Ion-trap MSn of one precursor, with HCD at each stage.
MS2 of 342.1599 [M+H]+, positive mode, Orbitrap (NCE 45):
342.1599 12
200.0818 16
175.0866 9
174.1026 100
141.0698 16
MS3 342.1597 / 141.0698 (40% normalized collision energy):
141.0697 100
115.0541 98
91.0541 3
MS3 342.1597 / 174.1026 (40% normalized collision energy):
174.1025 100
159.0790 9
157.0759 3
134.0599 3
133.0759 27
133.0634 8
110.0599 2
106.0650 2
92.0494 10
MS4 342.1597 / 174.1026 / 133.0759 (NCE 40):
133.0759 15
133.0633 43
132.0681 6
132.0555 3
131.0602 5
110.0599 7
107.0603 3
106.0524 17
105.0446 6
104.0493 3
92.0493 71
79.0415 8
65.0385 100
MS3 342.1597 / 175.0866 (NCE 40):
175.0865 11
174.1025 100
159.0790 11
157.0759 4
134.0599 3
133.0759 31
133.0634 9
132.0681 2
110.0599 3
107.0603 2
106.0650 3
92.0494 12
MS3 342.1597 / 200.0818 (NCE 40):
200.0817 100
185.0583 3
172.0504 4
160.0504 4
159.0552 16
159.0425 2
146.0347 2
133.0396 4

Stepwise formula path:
C22H20N3O+, minus C11H11N3O gives C11H9+
C22H20N3O+, minus C12H8O gives C10H12N3+, minus C2H3N gives C8H9N2+
C22H20N3O+, minus C11H10 gives C11H10N3O+
- What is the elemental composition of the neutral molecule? C22H19N3O
- Elucidated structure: Cc1nc2ccc(NC(=O)Cc3cccc4ccccc34)cc2nc1C
